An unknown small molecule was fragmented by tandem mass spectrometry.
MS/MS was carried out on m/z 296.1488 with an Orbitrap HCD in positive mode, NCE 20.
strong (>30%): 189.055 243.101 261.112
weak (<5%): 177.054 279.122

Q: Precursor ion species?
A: [M+NH4]+
Q: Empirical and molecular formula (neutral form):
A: C15H18O5
Q: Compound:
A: Meranzin
Q: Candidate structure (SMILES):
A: c12ccc(OC)c(CC(O)C(C)(C)O)c1oc(=O)cc2
